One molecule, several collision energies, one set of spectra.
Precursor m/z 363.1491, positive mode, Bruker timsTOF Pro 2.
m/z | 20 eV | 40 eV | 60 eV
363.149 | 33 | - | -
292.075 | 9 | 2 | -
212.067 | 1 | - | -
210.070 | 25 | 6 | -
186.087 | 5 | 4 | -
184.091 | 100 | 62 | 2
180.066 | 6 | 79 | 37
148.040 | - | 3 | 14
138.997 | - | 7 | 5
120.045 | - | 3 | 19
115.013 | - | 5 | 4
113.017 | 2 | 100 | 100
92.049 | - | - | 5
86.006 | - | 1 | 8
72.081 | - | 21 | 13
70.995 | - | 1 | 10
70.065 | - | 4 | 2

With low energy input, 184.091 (C8H14N3S+) is the prominent product ion; with high energy input, 113.017 (C4H5N2S+) is.
1. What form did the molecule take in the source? [M+H]+
2. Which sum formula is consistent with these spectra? C17H22N4O3S
3. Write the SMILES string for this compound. COC(=O)c1c(C)[nH]c(C(=O)Nc2nc(CN3CCCC3)cs2)c1C
